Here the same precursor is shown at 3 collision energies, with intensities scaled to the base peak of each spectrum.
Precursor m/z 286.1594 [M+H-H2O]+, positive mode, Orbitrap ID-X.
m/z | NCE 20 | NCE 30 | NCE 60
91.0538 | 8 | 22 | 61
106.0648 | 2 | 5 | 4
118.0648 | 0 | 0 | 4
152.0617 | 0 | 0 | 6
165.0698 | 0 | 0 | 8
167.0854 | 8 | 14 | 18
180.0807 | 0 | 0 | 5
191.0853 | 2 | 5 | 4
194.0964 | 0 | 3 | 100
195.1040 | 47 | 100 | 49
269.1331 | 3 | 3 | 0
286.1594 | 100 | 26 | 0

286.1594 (C21H20N+) dominates at low energy and 194.0964 (C14H12N+) at high energy.
FRAGMENTS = 195.1040 C14H13N+, 194.0964 C14H12N+, 167.0854 C13H11+, 91.0538 C7H7+
FORMULA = C21H21NO
SMILES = NC(Cc1ccccc1)C(O)(c1ccccc1)c1ccccc1
